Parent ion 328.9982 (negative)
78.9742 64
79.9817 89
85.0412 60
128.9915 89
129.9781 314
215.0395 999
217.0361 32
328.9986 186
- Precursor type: [M-H]-
- Formula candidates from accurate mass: C7H13F3O7S2 (0.0 ppm), C10H10ClF3N2O3S (+0.6 ppm), C9H12Cl2F4O4 (+1.8 ppm), C13H3FN4O6 (+5.5 ppm); 112 CHNOPSFCl formulas within 10 ppm
- Identify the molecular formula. C10H10ClF3N2O3S
- Main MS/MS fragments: 215.0395 C9H9ClFN2O-; 129.9781 CH2F2NO2S-; 128.9915 C6H3ClF-; 85.0412 C3H5N2O-; 79.9817 H2NO2S-
- What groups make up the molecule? amide; sulfonamide; benzene ring; aryl fluoride; aryl chloride
- Can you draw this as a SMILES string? O=C(NCCNS(=O)(=O)C(F)F)c1cccc(F)c1Cl
- Name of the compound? 2-chloro-N-[2-(difluoromethanesulfonamido)ethyl]-3-fluorobenzamide
- Instrument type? Bruker timsTOF Pro 2
- CE: stepped 20/40/60 eV
- Collision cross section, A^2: 164.1
